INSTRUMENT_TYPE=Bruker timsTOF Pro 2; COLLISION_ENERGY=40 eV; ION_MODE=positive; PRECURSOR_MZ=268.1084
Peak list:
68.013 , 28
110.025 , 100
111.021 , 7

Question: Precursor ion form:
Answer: [M+H]+
Question: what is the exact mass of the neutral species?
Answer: 267.1008
Question: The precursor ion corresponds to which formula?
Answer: C15H14N3O2+
Question: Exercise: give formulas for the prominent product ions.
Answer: 111.021 C9H3+, 110.025 C5H4NO2+, 68.013 C3H2NO+
Question: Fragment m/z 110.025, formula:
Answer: C5H4NO2+
Question: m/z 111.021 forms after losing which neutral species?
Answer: C6H11N3O2
Question: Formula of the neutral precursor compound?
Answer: C15H13N3O2
Question: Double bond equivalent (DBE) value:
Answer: 11
Question: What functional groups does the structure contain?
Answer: amide; nitrile; benzene ring
Question: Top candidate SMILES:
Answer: c1cc(N(C(=O)c2ncoc2C)C2CC2)ccc1C#N
Question: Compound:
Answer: N-(4-cyanophenyl)-N-cyclopropyl-5-methyl-1,3-oxazole-4-carboxamide
